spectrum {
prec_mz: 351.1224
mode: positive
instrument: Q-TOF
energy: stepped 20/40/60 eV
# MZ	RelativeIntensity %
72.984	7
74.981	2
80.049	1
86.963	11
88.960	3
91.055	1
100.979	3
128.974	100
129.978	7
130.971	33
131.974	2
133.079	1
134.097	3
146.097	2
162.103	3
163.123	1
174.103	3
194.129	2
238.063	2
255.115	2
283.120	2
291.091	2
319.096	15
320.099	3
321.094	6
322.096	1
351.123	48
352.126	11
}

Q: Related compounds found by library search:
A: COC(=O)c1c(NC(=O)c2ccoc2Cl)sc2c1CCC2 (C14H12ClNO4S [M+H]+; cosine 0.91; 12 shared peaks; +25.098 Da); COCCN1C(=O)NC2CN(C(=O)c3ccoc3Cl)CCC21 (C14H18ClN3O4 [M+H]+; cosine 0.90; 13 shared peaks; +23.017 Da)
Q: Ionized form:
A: [M+H]+
Q: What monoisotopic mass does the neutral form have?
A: 350.1146
Q: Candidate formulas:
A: C16H19ClN4O3 (+1.6 ppm), C13H26Cl2F2N2S (-3.0 ppm), C14H16ClFN8 (-5.5 ppm), C12H15ClN10O (+9.3 ppm), C21H19ClN2O (-9.9 ppm); 103 CHNOPSFCl formulas within 10 ppm
Q: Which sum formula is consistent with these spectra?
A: C16H19ClN4O3
Q: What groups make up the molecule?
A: amide, methoxy, pyrrolidine, furan, aryl chloride
Q: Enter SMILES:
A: COCc1n[nH]c(C2CN(C(=O)c3ccoc3Cl)CC2C2CC2)n1
